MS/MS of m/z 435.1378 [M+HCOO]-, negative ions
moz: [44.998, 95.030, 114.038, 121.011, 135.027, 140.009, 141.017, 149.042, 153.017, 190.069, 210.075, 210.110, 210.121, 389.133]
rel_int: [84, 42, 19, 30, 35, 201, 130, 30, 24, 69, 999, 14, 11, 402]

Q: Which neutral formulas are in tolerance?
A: C15H24ClFN6OS (-2.3 ppm), C20H23FN2O3S (-4.5 ppm), C11H25F2N6O3PS (-4.8 ppm); 66 CHNOPSFCl formulas within 5 ppm
Q: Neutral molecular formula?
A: C20H23FN2O3S
Q: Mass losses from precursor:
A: CH2O2 (formic acid from the adduct) to 389.133
Q: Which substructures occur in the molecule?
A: methoxy, urea, thioether, benzene ring, aryl fluoride
Q: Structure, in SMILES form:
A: COc1ccc(NC(=O)N2CCSC(c3ccccc3F)CC2)cc1OC
Q: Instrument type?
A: Orbitrap ID-X
Q: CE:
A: merged NCE 15/20/60
